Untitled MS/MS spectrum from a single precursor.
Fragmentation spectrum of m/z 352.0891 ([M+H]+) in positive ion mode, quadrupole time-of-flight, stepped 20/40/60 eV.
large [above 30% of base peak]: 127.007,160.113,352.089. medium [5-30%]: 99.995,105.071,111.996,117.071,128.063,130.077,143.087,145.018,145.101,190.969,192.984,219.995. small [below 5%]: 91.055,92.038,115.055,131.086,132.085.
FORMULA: C16H18ClN3O2S
SMILES: Cc1ccccc1C1CCN(S(=O)(=O)c2cc(Cl)cnc2N)C1
